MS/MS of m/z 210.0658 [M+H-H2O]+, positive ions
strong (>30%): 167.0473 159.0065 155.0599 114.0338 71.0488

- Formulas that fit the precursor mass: C12H9N3O2 (-1.7 ppm), C7H10ClN7 (+2.1 ppm), C7H9F4N3O (+4.0 ppm); 4 CHNOPSFCl formulas within 5 ppm
- Provide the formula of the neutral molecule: C12H9N3O2
- What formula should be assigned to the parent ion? C12H8N3O+
- Identify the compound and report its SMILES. O=C(O)c1cc(C)n(-c2cccc(C#N)c2)n1
- Which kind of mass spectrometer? Orbitrap ID-X
- Collision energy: 45% (normalized)
